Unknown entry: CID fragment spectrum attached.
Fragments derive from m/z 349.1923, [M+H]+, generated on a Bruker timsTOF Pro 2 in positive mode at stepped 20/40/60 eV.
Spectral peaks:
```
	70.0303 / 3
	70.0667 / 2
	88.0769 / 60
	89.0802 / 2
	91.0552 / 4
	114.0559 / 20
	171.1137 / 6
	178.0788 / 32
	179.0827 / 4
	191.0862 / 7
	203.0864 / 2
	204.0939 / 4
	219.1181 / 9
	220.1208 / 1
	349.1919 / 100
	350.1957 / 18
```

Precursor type [M+H]+; M(neutral) = 349.1923 - 1.0073 = 348.1850 Da.
The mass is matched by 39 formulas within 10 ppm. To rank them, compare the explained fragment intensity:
C22H24N2O2 +3.6 ppm, 89%
C15H21FN8O +8.0 ppm, 73%
C12H22F2N8O2 +4.7 ppm, 67%
C15H21FN8O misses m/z 114.0559; C22H24N2O2 gets it as C5H8NO2+.
Consensus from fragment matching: C22H24N2O2 (+3.6 ppm error, RDBE 12).
Working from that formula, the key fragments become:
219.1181 C17H15+, loss of C5H10N2O2
204.0939 C16H12+, loss of C6H13N2O2
191.0862 C15H11+, loss of C7H14N2O2
178.0788 C14H10+, loss of C8H15N2O2
171.1137 C8H15N2O2+, loss of C14H10
114.0559 C5H8NO2+, loss of C17H17N
88.0769 C4H10NO+, loss of C18H15NO
Annotated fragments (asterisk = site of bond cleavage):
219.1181 *CC1CC2c3ccccc3C1c1ccccc12
204.0939 *C1CC2c3ccccc3C1c1ccccc12
191.0862 *CC1c2ccccc2C(*)c2ccccc21
178.0788 *C1c2ccccc2C(*)c2ccccc21
It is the C22H24N2O2 compound drawn as c1ccc2c(c1)C1c3ccccc3C2CC1CNC(=O)N1CCOCC1.
